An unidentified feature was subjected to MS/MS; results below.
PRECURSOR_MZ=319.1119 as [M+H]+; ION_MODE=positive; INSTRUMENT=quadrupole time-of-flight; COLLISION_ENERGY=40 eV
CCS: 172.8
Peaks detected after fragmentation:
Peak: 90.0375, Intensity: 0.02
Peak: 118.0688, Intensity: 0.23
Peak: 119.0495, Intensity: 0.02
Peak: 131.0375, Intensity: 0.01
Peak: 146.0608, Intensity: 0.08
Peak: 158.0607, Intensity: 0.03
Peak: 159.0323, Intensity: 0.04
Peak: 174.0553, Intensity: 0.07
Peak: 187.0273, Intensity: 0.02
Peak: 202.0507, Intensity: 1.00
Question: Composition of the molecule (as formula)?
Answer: C16H18N2O3S
Question: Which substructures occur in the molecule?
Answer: amide, phenol, methoxy, thioether, benzene ring, pyridine
Question: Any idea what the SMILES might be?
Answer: COc1ccc2c(O)c(C(=O)N3CCCSCC3)cnc2c1
